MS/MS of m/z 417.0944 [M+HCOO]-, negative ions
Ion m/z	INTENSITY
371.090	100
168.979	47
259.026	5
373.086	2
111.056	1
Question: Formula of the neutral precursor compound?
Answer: C16H16ClF3N4O
Question: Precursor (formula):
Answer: C17H17ClF3N4O3-
Question: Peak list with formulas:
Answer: 371.090 C16H15ClF3N4O-; 168.979 C4HClF3N2-
Question: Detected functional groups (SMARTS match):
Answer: amide; secondary amine; benzene ring; pyrrolidine; pyrazole; trifluoromethyl; aryl chloride
Question: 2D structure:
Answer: FC(F)(F)c1nn(Cc2ccc(C(=O)NC3CCNC3)cc2)cc1Cl
Question: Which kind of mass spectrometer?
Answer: Bruker timsTOF Pro 2
Question: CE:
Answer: 20/40/60 eV combined
Question: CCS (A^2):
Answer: 197.6
